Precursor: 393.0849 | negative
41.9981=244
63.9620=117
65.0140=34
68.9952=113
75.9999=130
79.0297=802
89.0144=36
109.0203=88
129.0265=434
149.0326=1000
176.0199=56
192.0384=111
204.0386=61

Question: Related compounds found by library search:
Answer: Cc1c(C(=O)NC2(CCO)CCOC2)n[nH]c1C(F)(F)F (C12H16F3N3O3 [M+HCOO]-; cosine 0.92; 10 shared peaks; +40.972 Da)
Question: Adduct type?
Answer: [M-H]-
Question: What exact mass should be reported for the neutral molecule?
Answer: 394.0923
Question: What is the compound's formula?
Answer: C14H17F3N4O4S
Question: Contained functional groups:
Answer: amide; sulfone; pyrazole; trifluoromethyl
Question: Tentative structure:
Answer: [nH]1nc(C(=O)N2CC3(C2)C(C(=O)NC)CCS3(=O)=O)c(C)c1C(F)(F)F
Question: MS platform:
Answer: Orbitrap ID-X
Question: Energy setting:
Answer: NCE 60%
